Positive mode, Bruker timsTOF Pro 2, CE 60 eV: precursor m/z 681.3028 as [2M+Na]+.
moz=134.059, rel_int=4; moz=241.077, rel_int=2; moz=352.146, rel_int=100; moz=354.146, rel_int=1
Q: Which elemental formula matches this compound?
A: C18H23N3OS
Q: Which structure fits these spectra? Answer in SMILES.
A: Cc1ccc(Cc2sc(NC(=O)C3CCC(N)C3)nc2C)cc1
